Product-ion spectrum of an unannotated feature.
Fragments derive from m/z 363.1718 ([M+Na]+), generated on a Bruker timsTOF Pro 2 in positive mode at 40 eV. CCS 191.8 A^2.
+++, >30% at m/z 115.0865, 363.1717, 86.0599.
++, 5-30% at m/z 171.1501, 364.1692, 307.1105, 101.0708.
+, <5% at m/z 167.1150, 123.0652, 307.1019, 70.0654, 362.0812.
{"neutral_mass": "340.1821", "precursor_ion": "C17H28N2NaO3S+", "fragments": "171.1501 C9H19N2O+, 167.1150 C7H16N2NaO+, 115.0865 C5H11N2O+, 101.0708 C4H9N2O+, 86.0599 C4H8NO+", "formula": "C17H28N2O3S", "rdbe": "5", "groups": "amide, tertiary amine, benzene ring", "smiles": "c1cc(C)cc(S(=O)(=O)CCN(C)CC(=O)NC(C)(C)C)c1C"}
